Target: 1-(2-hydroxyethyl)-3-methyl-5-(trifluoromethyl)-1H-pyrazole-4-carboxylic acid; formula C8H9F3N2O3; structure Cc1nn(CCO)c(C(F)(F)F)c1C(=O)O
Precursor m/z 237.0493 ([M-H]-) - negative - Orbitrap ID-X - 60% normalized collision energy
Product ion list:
65.998  66
68.995  35
76.019  35
92.995  62
102.015  47
103.030  100
120.019  37
127.031  40
